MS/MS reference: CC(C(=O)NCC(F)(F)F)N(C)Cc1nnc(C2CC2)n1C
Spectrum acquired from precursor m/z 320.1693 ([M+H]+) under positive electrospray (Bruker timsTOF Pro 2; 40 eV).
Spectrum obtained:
m/z 68.050 : 12 / 82.065 : 8 / 92.031 : 5 / 95.060 : 3 / 106.010 : 3 / 112.037 : 47 / 124.087 : 40 / 126.017 : 7 / 126.053 : 3 / 135.080 : 4 / 136.087 : 100 / 193.144 : 3 / 197.090 : 46.
Ion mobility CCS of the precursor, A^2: 171.8
